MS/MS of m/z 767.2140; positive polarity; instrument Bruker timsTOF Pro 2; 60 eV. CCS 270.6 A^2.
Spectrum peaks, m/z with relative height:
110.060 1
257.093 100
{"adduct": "[2M+H]+", "neutral_mass": "383.1037", "formula": "C20H18ClN3O3", "smiles": "Cc1noc(C)c1CC(=O)Nc1cccc(C(=O)Nc2cccc(Cl)c2)c1"}
